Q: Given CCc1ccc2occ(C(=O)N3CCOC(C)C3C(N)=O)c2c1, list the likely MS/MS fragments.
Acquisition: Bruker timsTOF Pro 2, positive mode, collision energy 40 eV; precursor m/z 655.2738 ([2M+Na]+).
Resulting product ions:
339.132	999
232.097	129
114.055	76
134.096	26
Ion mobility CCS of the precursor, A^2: 250.2
